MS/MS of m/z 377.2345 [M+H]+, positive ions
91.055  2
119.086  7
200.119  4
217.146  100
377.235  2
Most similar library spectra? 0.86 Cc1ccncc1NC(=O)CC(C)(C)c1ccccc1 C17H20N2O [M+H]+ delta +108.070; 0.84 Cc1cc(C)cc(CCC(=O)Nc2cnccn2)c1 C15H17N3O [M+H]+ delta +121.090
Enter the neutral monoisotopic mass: 376.2263
Molecular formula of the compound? C23H28N4O
Total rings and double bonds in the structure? 12
SMILES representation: CC(C)(CC(=O)N1CCCC(Cc2nnc3ccccn23)C1)c1ccccc1
Instrument: Bruker timsTOF Pro 2
Collision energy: 40 eV
CCS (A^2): 185.7
